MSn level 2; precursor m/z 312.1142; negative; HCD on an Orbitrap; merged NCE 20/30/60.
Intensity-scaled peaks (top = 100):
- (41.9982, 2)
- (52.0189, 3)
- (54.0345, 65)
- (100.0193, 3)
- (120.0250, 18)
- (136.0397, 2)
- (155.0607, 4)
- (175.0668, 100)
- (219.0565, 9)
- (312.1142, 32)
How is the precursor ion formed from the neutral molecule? [M-H]-. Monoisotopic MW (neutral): 313.1227. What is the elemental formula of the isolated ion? C17H15FN3O2-. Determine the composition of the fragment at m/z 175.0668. C10H8FN2-. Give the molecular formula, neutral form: C17H16FN3O2. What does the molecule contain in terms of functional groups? amide, benzene ring, furan, pyrazole, aryl fluoride. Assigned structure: Cn1nc(-c2ccc(F)cc2)cc1C(=O)NCCc1ccoc1.
